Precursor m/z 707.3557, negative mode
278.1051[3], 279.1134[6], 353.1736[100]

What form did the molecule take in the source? [2M-H]-. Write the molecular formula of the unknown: C18H22N6O2. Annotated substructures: tertiary amine; benzene ring; morpholine; pyrazole; pyrimidine. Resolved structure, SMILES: CN1CCOC(CNc2nc3ccccc3c(=O)[nH]2)C1c1ccnn1C. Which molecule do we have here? 2-({[(2S,3S)-4-methyl-3-(1-methyl-1H-pyrazol-5-yl)morpholin-2-yl]methyl}amino)-3,4-dihydroquinazolin-4-one. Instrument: Bruker timsTOF Pro 2. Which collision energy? 40 eV. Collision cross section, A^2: 262.5.
